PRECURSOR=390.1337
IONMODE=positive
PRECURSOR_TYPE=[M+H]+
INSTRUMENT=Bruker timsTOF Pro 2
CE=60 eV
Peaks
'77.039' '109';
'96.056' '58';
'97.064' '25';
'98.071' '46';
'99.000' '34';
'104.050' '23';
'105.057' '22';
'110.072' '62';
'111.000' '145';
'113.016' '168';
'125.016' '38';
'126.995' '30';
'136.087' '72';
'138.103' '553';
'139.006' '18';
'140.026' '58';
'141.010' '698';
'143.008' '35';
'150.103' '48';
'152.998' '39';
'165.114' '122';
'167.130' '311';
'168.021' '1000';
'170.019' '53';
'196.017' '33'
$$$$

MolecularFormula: C18H20ClN5O3. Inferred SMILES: Cc1nc(C2CCCN(C(=O)CN3C(=O)COc4ccc(Cl)cc43)C2)n[nH]1.
